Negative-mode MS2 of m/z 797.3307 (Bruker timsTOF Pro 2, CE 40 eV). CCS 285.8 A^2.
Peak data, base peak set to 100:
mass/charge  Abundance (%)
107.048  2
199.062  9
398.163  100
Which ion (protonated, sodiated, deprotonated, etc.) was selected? [2M-H]-. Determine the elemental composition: C23H21N5O2. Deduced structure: Cc1n[nH]c(-c2ccc(NC(=O)Cc3cccc(OCc4cccnc4)c3)cc2)n1.
